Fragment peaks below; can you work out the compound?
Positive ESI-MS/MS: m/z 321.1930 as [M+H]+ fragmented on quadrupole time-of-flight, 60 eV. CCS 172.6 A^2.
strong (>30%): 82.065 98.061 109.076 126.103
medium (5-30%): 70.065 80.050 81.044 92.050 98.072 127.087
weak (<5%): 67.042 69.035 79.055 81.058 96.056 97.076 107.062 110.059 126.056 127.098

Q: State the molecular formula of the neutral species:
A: C16H24N4O3
Q: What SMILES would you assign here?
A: CC(C)c1nc(C2CCN(C(=O)C3CCNC(=O)C3)CC2)no1
